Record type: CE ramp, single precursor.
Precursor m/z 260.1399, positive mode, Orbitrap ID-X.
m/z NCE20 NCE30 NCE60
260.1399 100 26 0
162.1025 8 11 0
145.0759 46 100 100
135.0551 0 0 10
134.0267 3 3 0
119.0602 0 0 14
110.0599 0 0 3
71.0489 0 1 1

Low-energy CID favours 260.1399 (C14H18N3O2+), whereas high-energy CID favours 145.0759 (C9H9N2+).
ADDUCT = [M+H]+
FRAGMENTS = 162.1025 C9H12N3+; 145.0759 C9H9N2+; 119.0602 C7H7N2+
FORMULA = C14H17N3O2
SMILES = Cc1cccc2nc(CNC(=O)C3CCOC3)cn12
